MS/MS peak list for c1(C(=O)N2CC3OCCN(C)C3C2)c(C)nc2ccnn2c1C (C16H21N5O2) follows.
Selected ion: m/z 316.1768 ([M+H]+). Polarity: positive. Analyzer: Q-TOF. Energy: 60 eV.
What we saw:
# Ion m/z;int;Annotation
78.0346;51;C5H4N+
80.0505;97;C5H6N+
81.0453;69;
92.0503;35;C6H6N+
94.0409;61;
105.0456;50;C6H5N2+
108.0561;999;
119.0612;128;C7H7N2+
146.0720;171;C8H8N3+
174.0667;263;C9H8N3O+
CCS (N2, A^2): 182.5
